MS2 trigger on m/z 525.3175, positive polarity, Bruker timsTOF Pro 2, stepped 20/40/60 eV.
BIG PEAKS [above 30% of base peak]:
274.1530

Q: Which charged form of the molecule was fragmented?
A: [2M+Na]+
Q: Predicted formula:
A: C13H21N3O2
Q: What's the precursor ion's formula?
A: C26H42N6NaO4+
Q: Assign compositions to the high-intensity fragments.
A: 274.1530 C13H21N3NaO2+
